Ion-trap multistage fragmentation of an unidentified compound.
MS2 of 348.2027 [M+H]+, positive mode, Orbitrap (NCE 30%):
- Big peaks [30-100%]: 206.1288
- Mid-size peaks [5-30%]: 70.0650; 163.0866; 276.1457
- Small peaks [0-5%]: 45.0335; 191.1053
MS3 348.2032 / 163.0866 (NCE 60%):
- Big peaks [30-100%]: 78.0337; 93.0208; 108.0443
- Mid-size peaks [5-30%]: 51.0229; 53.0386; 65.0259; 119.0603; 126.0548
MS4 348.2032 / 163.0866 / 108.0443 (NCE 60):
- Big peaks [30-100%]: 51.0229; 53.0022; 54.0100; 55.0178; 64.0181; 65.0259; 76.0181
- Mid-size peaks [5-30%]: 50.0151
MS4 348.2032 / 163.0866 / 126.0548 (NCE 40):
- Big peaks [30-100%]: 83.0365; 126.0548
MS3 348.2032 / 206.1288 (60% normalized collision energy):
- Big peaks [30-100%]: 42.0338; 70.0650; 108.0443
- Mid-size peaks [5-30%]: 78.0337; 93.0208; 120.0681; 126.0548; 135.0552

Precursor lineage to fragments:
C17H26N5O3+, minus C8H15N3O2 gives C9H11N2O+, minus C3H5N gives C6H6NO+
C17H26N5O3+, minus C6H10N2O2 gives C11H16N3O+
1. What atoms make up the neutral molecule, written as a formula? C17H25N5O3
2. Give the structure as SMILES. CCOC(C)c1noc(CN2CCN(c3cncc(OC)c3)CC2)n1
